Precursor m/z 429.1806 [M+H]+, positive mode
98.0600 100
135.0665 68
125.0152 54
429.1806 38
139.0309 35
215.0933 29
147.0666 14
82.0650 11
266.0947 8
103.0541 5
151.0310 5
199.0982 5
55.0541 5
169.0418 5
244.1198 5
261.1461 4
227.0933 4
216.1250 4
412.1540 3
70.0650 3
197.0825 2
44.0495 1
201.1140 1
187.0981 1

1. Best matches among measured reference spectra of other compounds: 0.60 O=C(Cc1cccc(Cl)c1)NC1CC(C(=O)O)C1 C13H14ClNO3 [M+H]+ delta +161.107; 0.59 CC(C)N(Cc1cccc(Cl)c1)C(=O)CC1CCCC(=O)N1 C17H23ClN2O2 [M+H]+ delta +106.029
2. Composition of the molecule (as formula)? C21H25ClN6O2
3. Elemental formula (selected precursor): C21H26ClN6O2+
4. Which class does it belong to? Organic acids and derivatives > Carboxylic acids and derivatives > Amino acids, peptides, and analogues
5. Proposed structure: Clc1ccc(C(CCO)NC(=O)C2(N)CCN(c3ncnc4[nH]ccc34)CC2)cc1
6. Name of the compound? capivasertib
7. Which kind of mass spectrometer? Orbitrap ID-X
8. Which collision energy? stepped or merged NCE 20/45/60
